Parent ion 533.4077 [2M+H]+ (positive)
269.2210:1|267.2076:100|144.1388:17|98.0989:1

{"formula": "C15H26N2O2", "fragments": "267.2076 C15H27N2O2+, 144.1388 C8H18NO+", "smiles": "CC(C)C1OCCC1CNC(=O)NC1CC=CCC1", "instrument": "Bruker timsTOF Pro 2", "collision_energy": "20 eV", "ccs": "241.7"}
